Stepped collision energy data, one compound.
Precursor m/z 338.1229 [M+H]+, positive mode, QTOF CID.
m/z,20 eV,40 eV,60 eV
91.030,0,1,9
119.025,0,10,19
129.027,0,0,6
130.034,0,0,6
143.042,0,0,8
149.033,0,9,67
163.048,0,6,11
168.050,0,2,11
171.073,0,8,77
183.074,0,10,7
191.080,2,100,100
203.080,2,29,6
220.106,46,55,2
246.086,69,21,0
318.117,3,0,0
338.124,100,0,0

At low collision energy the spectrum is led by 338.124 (C15H15F3N5O+); at high energy, 191.080 (C8H10F3N2+) takes over.
fragments	246.086 C10H11F3N3O+; 220.106 C9H13F3N3+; 203.080 C9H10F3N2+; 191.080 C8H10F3N2+; 163.048 C6H6F3N2+; 149.033 C5H4F3N2+; 119.025 C6H3N2O+
formula	C15H14F3N5O
smiles	N#Cc1c[nH]c(C(=O)N2CCCC(c3ncc(C(F)(F)F)[nH]3)C2)c1
